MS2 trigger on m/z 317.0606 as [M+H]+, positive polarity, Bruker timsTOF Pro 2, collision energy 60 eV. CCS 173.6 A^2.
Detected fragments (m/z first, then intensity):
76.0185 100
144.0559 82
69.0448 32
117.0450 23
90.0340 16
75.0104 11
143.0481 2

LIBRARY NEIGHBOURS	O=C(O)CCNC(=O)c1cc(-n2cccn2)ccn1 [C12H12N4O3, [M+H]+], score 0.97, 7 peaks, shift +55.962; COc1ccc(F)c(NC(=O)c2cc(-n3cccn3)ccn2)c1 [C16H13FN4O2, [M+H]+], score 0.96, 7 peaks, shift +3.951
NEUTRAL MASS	316.0527
FORMULA	C15H10ClFN4O
FRAGMENTS	144.0559 C8H6N3+; 76.0185 C5H2N+; 69.0448 C3H5N2+
GROUPS	amide, benzene ring, pyridine, pyrazole, aryl fluoride, aryl chloride
SMILES	O=C(Nc1cc(F)cc(Cl)c1)c1cc(-n2cccn2)ccn1
